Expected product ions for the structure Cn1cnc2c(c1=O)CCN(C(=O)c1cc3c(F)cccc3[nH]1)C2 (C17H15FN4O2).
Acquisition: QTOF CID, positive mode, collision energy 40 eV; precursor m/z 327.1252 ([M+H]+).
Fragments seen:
strong (>30%): 92.0497 149.0717 162.0360 [C9H5FNO+] 192.0775 [C9H10N3O2+]
medium (5-30%): 65.0387 108.0446 [C6H6NO+] 134.0405 [C8H5FN+] 166.0984
Ion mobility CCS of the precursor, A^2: 182.7
